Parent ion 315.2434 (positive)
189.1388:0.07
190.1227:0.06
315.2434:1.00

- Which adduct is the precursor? [M+H]+
- Based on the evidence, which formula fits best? C20H30N2O
- Elemental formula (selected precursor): C20H31N2O+
- What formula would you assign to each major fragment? 189.1388 C12H17N2+
- Predicted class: Organonitrogen compounds / N-arylamides
- Identify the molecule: N-{1H,2H,3H,5H,6H,7H,8H-CYCLOPENTA[B]QUINOLIN-9-YL}-2-PROPYLPENTANAMIDE
- Suggested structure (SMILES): n1c2c(c(NC(=O)C(CCC)CCC)c3c1CCC3)CCCC2
- MS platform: Orbitrap ID-X
- CE: NCE 20
